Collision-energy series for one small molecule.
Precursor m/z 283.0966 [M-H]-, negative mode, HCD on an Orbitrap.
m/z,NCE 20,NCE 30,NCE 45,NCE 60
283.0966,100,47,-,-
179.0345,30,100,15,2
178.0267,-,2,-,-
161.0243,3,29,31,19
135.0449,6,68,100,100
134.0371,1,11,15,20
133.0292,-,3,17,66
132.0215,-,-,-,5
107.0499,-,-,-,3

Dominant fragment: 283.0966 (C17H15O4-) at low energy, 135.0449 (C8H7O2-) at high energy.
FRAGMENTS: 179.0345 C9H7O4-; 161.0243 C9H5O3-; 135.0449 C8H7O2-; 134.0371 C8H6O2-; 133.0292 C8H5O2-
FORMULA: C17H16O4
CLASS: Cinnamic acids and derivatives / Hydroxycinnamic acids and derivatives
NAME: Caffeic acid phenethyl ester
SMILES: O=C(C=Cc1ccc(O)c(O)c1)OCCc1ccccc1
